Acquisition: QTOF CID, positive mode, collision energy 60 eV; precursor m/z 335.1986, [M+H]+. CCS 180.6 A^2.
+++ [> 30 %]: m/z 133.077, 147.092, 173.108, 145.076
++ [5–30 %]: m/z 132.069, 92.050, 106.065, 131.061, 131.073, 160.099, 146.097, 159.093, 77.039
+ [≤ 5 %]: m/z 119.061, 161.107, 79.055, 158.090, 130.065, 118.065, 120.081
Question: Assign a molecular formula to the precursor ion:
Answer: C19H23N6+
Question: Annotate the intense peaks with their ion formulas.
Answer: 173.108 C11H13N2+; 147.092 C9H11N2+; 145.076 C9H9N2+; 133.077 C8H9N2+; 132.069 C8H8N2+
Question: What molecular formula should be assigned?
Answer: C19H22N6
Question: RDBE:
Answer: 12
Question: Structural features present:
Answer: aniline nitrogen; benzene ring
Question: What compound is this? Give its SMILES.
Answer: CC1CN(C)c2ccccc2N(Cc2nnnn2-c2ccccc2)C1
